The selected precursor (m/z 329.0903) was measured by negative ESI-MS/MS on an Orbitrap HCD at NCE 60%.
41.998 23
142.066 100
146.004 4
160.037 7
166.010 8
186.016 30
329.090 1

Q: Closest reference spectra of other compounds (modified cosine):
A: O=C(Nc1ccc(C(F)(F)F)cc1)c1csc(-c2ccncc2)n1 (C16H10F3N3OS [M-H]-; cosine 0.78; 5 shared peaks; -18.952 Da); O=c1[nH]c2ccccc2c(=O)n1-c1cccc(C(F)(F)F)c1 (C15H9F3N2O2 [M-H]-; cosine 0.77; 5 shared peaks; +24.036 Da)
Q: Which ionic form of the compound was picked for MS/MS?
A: [M-H]-
Q: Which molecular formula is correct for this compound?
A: C18H13F3N2O
Q: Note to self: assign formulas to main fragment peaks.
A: 166.010 C8H2F2NO-; 160.037 C7H5F3N-; 146.004 C8HFNO-; 142.066 C10H8N-; 41.998 CNO-
Q: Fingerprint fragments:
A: 41.998 = cyanate
Q: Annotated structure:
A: c12ccccc1cc(C(=O)Nc1ccc(C(F)(F)F)cc1)c(C)n2
Q: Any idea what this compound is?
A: 2-methyl-N-[4-(trifluoromethyl)phenyl]-3-quinolinecarboxamide
